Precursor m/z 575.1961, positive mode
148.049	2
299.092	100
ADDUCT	[2M+Na]+
FORMULA	C13H13FN4O2
FRAGMENTS	299.092 C13H13FN4NaO2+
NAME	3-(5-fluoropyridin-3-yl)-N-(6-methyl-2-oxo-1,2-dihydropyrimidin-4-yl)propanamide
SMILES	Cc1cc(NC(=O)CCc2cncc(F)c2)nc(=O)[nH]1
INSTRUMENT	Bruker timsTOF Pro 2
COLLISION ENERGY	stepped 20/40/60 eV
CCS	224.6
